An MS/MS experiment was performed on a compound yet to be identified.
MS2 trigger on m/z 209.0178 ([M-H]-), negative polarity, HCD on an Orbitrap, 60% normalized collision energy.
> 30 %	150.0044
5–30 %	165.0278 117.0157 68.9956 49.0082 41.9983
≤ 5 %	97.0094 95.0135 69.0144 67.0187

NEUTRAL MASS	210.0252
PRECURSOR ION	C6H4F3N2O3-
FRAGMENTS	165.0278 C5H4F3N2O-; 150.0044 C4HF3N2O-; 68.9956 CF3-; 41.9983 CNO-
NEUTRAL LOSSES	CO2 (carbon dioxide) to 165.0278
FORMULA	C6H5F3N2O3
SMILES	O=C(O)CN1N=C(C(F)(F)F)CC1=O
